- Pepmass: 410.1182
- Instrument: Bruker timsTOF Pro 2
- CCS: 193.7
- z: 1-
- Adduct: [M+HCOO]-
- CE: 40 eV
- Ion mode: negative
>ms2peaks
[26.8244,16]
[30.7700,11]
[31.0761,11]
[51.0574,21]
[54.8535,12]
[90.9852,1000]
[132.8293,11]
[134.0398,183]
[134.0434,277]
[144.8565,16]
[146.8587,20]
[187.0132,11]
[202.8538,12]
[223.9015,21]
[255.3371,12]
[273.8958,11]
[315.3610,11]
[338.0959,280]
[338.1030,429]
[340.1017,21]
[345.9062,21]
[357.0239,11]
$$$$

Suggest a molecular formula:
C17H20FN3O3S
Q: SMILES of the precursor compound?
Cc1nn(-c2cccc(F)c2)cc1C(=O)N1CCS(=O)(=O)CC(C)C1
Title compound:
4-[1-(3-fluorophenyl)-3-methyl-1H-pyrazole-4-carbonyl]-6-methyl-1lambda6,4-thiazepane-1,1-dione
